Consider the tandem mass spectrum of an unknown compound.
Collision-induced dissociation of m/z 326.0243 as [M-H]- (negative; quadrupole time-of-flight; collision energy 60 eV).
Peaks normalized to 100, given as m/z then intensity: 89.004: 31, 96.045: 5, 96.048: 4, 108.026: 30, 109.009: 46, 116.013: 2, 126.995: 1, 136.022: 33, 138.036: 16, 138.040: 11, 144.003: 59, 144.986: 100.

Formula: C14H11ClFNO5. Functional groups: carboxylic acid; amide; benzene ring; furan; aryl fluoride; aryl chloride. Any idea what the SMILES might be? O=C(COc1ccc(F)cc1Cl)NCc1ccc(C(=O)O)o1.
